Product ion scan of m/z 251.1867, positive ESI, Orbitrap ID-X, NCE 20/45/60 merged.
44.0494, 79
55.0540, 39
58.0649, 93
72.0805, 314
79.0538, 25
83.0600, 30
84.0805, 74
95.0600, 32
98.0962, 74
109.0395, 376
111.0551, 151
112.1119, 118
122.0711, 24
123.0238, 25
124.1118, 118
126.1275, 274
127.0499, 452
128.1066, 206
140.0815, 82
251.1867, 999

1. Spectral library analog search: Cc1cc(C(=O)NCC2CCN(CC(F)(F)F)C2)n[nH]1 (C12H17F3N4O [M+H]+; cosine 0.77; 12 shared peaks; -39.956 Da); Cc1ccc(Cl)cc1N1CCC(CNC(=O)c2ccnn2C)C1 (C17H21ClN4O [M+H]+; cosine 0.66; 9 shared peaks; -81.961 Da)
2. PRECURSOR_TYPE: [M+H]+
3. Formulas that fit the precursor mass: C13H22N4O (+0.2 ppm), C10H23FN4O2 (-4.3 ppm)
4. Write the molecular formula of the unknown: C13H22N4O
5. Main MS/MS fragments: 126.1275 C8H16N+, 109.0395 C5H5N2O+, 72.0805 C4H10N+
6. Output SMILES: CCN1CCCC(CNC(=O)c2ccn(C)n2)C1
7. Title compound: N-[(1-ethylpiperidin-3-yl)methyl]-1-methyl-1H-pyrazole-3-carboxamide
